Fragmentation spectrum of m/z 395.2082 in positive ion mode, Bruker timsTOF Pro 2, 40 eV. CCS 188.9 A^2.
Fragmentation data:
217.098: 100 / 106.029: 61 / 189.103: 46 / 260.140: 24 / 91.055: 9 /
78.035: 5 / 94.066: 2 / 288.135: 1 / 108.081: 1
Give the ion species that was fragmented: [M+H]+. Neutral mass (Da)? 394.2005. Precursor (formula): C22H27N4O3+. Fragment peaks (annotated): 260.140 C14H18N3O2+; 217.098 C12H13N2O2+; 189.103 C11H13N2O+; 106.029 C6H4NO+; 91.055 C7H7+; 78.035 C5H4N+. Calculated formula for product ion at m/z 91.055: C7H7+. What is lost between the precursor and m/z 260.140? C8H9NO. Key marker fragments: 91.055 = benzyl/tropylium. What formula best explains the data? C22H26N4O3. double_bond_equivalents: 12. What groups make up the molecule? amide; benzene ring; pyridine; piperidine. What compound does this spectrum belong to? N-benzyl-2-{[1-(pyridine-4-carbonyl)piperidin-3-yl]formamido}propanamide. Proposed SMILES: N1(C(=O)c2ccncc2)CCCC(C(=O)NC(C)C(=O)NCc2ccccc2)C1.
